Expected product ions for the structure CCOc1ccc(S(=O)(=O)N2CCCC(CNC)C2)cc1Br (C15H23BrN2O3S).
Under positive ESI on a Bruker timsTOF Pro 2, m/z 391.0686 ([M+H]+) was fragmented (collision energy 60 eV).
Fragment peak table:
strong (>30%): 91.0545 92.0622 120.0572 142.9490 186.9395 198.9757
medium (5-30%): 82.0653 170.9436
Collision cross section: 186.0
